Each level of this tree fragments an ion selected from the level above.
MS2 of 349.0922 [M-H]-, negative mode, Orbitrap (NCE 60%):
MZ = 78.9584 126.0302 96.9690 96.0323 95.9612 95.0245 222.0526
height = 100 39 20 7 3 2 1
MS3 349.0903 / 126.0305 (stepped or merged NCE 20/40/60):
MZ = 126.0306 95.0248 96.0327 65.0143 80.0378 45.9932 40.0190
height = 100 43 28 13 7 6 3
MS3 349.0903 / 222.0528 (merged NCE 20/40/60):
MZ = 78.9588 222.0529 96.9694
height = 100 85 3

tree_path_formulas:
C11H18N4O7P-, minus C7H14NO5P gives C4H4N3O2-
C11H18N4O7P-, minus C2H10NO3P gives C9H8N3O4-
1. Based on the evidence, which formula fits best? C11H19N4O7P
2. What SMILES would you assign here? OP(=O)(O)OC(CN1CCOCC1)Cn1c([N+](=O)[O-])cnc1C
3. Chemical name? Dextrorotation nimorazole phosphate ester
